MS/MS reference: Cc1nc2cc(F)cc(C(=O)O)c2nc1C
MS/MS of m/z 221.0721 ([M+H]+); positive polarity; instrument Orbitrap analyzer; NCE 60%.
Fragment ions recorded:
+++ over 30% at m/z 148.0558 160.0432 175.0667.
++ 5 to 30% at m/z 107.0292 108.0244 121.0449 128.0495 129.0448 134.0401 135.0354 135.0478 155.0604 173.0513 174.0589 193.0774.
